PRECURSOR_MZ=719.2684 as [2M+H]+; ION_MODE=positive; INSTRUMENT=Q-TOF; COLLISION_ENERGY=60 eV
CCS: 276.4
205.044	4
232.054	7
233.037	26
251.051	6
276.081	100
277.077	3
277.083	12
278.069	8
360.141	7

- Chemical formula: C18H21N3O3S
